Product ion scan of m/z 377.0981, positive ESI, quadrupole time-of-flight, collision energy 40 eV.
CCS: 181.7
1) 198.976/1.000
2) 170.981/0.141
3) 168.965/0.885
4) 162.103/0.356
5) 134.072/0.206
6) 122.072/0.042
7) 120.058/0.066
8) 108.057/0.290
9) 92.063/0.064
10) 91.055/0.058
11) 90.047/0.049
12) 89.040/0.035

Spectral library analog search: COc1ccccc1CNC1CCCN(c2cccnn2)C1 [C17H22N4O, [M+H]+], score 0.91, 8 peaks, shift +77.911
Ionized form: [M+H]+
What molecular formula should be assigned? C17H21BrN4O
Exercise: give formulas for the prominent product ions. 198.976 C8H8BrO+; 168.965 C7H6Br+; 162.103 C9H12N3+; 134.072 C7H8N3+; 108.057 C5H6N3+
Functional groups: methoxy; secondary amine; benzene ring; piperidine; pyrimidine; aryl bromide
Which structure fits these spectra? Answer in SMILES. C1CN(c2ncccn2)CCC1NCc1cc(Br)ccc1OC
